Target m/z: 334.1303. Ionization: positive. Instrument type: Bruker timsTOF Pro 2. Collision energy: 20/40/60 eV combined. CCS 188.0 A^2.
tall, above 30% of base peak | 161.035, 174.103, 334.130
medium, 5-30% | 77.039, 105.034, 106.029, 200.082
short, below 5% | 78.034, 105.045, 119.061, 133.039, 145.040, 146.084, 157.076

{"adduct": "[M+H]+", "formula": "C18H15N5O2", "smiles": "Cc1cnc(-c2cccc(NC(=O)c3cc(-c4ccco4)[nH]n3)c2)[nH]1"}
